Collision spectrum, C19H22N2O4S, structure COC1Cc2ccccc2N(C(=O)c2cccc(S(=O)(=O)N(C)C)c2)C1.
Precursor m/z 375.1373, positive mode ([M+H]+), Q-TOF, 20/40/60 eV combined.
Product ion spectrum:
MID [5–30 %]: 77.039, 121.029, 132.081, 343.111, 375.138. HIGH [> 30 %]: 105.034, 168.996, 212.038.
CCS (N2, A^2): 182.8
